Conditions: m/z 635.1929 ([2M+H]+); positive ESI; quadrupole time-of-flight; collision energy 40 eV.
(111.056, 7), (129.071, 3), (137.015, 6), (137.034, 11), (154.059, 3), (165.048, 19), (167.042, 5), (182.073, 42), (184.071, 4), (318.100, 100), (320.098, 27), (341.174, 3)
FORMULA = C16H16ClN3O2
SMILES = NC(=O)c1c[nH]c(C(=O)NCC2(c3cccc(Cl)c3)CC2)c1
NAME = N2-{[1-(3-chlorophenyl)cyclopropyl]methyl}-1H-pyrrole-2,4-dicarboxamide
